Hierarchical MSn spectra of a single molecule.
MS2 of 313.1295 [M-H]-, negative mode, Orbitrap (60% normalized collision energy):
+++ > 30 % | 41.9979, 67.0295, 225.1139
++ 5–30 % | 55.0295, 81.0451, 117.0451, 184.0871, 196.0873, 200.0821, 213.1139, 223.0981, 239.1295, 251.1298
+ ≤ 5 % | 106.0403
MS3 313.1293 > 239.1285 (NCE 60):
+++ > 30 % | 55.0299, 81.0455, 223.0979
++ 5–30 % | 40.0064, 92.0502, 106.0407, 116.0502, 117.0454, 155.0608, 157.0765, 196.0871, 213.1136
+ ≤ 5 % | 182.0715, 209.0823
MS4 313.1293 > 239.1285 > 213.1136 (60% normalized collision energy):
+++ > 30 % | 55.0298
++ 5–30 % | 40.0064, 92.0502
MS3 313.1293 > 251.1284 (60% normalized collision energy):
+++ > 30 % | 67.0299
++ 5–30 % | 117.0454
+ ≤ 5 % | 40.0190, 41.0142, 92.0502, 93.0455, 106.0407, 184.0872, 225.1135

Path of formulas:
C16H17N4O3- -(C2H2O3)-> C14H15N4- -(C2H2)-> C12H13N4-
C16H17N4O3- -(CH2O3)-> C15H15N4-
Formula	C16H18N4O3
Smiles	C1CN(c2nc(C)cc(Nc3ccccc3C(=O)O)n2)CCO1
Name	2-((6-Methyl-2-morpholin-4-ylpyrimidin-4-yl)amino)benzoic acid
